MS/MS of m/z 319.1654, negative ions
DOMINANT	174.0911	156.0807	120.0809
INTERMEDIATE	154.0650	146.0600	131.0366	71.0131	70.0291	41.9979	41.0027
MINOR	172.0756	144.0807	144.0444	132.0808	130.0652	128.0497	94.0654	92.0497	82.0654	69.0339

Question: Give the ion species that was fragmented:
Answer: [M-H]-
Question: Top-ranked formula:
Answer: C17H24N2O4
Question: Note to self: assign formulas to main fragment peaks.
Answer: 174.0911 C11H12NO-, 156.0807 C11H10N-, 146.0600 C9H8NO-, 120.0809 C8H10N-, 71.0131 C3H3O2-, 70.0291 C3H4NO-, 41.9979 CNO-, 41.0027 C2HO-
Question: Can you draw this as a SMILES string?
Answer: CCc1ccccc1NC(=O)CC(NCC1CCCO1)C(=O)O
Question: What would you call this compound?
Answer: 4-(2-ethylanilino)-4-oxo-2-(oxolan-2-ylmethylamino)butanoic acid
Question: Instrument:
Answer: Orbitrap ID-X
Question: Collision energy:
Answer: NCE 60
